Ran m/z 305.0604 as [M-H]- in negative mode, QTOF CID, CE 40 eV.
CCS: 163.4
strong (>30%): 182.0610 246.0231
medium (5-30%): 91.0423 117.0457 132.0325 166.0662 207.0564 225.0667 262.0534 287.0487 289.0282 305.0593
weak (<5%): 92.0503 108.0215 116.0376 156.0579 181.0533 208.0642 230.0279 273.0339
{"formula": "C14H14N2O4S", "smiles": "COc1ccccc1S(=O)(=O)Nc1ccccc1C(N)=O"}
